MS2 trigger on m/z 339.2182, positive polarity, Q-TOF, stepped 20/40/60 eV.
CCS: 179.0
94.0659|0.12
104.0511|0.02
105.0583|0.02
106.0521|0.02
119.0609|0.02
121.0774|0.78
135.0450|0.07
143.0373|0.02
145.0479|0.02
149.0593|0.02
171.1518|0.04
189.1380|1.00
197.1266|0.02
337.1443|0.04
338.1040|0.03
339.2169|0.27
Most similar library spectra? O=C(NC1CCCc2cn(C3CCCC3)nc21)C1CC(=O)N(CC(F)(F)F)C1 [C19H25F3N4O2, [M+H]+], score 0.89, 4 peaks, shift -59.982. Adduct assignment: [M+H]+. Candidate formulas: C20H26N4O (+0.8 ppm), C17H32F2O2S (+5.4 ppm), C14H28F2N4O3 (-6.0 ppm); 25 CHNOPSFCl formulas within 10 ppm. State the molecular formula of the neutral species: C20H26N4O. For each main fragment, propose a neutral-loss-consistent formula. 121.0774 C7H9N2+, 94.0659 C6H8N+. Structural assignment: O=C(CCc1cccnc1)NC1CCCc2cn(C3CCCC3)nc21.
